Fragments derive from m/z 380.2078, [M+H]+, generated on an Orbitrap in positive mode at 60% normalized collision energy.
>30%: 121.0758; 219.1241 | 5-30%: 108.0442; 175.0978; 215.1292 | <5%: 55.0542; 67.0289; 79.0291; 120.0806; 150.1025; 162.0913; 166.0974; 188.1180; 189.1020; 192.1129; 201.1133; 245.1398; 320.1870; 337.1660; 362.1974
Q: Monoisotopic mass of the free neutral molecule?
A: 379.2008
Q: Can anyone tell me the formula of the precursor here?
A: C21H26N5O2+
Q: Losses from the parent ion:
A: H2O (water) to 362.1974
Q: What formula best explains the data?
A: C21H25N5O2
Q: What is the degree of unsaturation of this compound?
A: 12
Q: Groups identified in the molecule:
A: amide, ketone, aniline nitrogen, benzene ring, piperazine, pyrrolidine, pyrimidine
Q: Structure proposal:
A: CC(=O)c1ccc(N2CCN(C(=O)c3cc(N4CCCC4)ncn3)CC2)cc1
